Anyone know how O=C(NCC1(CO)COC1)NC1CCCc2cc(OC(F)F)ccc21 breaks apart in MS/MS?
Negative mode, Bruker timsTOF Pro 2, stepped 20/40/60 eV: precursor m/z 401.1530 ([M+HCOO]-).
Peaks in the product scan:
strong (>30%): 355.1481 [C17H21F2N2O4-]
medium (5-30%): 142.0506 [C6H8NO3-] 157.0471 [C8H7F2O-] 238.0681 [C12H10F2NO2-] 401.1519
weak (<5%): 116.0713 [C5H10NO2-] 159.0775 [C6H11N2O3-] 325.1366 [C16H19F2N2O3-]
CCS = 193.4
